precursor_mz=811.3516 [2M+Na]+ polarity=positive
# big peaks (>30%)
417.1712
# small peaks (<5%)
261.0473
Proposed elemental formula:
C19H24F2N4O3
Fragment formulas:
261.0473 C13H7F2N2O2+
Tentative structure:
Cc1cc(C(=O)N(C)CC(O)CN2CCOCC2)nn1-c1c(F)cccc1F
Which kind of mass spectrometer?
Bruker timsTOF Pro 2
Collision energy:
40 eV
CCS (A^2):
277.6
